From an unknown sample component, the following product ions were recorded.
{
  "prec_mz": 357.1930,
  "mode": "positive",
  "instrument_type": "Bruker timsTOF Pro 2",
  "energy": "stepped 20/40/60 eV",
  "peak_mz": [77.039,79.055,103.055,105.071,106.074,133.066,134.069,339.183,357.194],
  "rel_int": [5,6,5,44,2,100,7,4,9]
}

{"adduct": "[M+H]+", "formula": "C19H24N4O3", "rdbe": "10", "groups": "amide; lactam; benzene ring", "smiles": "O=C1C(NC(=O)c2cc(C)ccc2C)CCCCN1Cc1nc(C)no1"}
